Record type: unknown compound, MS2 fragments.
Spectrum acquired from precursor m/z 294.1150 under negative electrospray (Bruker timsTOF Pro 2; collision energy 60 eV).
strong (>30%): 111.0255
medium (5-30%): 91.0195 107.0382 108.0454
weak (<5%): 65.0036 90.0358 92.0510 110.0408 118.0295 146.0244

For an [M-H]- ion, the uncharged species has mass 294.1150 + 1.0073 = 295.1223 Da.
Accurate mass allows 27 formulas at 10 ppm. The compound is C15H18FNO4 (+1.0 ppm, 7 rings plus double bonds).
What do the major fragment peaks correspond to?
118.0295 C7H4NO-, loss of C8H13FO3
111.0255 C6H4FO-, loss of C9H13NO3
108.0454 C6H6NO-, loss of C9H11FO3
107.0382 C6H5NO-, loss of C9H12FO3
92.0510 C6H6N-, loss of C9H11FO4
Fragment-to-structure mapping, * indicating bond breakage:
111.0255 *Oc1ccccc1F
This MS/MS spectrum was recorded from CCC(Oc1ccccc1F)C(=O)N1CCC(C(=O)O)C1, which has the formula C15H18FNO4.
